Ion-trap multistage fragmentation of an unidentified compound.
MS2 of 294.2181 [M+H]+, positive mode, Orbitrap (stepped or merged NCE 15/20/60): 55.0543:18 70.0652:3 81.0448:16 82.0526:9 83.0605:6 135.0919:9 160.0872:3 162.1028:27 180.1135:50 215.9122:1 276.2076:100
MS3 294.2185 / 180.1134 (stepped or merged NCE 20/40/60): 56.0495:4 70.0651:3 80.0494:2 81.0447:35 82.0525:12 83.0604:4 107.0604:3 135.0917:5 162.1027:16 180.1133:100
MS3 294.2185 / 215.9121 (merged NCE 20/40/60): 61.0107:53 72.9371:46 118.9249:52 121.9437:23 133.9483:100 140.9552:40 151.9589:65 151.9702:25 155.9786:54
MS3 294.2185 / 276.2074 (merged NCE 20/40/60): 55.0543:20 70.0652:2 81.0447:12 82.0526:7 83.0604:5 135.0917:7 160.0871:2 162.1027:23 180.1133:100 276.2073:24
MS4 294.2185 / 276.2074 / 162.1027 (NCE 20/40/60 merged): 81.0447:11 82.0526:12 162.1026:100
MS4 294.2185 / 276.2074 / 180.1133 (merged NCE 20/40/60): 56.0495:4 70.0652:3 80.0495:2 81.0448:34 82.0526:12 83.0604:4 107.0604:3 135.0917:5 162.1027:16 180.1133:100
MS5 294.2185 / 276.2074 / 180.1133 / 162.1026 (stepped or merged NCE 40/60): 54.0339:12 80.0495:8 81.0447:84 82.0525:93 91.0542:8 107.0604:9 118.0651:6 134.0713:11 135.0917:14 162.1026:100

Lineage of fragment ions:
C16H28N3O2+, minus C7H14O gives C9H14N3O+
C16H28N3O2+, minus H2O gives C16H26N3O+, minus C7H14O gives C9H12N3+
C16H28N3O2+, minus H2O gives C16H26N3O+, minus C7H12 gives C9H14N3O+, minus H2O gives C9H12N3+
Identify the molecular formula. C16H27N3O2. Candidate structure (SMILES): CC1CCC(n2cnc(CC(CCCN)C(=O)O)c2)CC1.
